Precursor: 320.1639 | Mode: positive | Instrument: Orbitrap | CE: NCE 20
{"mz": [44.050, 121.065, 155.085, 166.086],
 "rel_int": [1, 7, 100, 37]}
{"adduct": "[M+H]+", "neutral_mass": "319.1572", "formula": "C21H21NO2", "diagnostic_ions": "121.065 = methoxybenzyl", "smiles": "c1ccc2ccc(C(C)NC(=O)Cc3ccc(OC)cc3)cc2c1"}
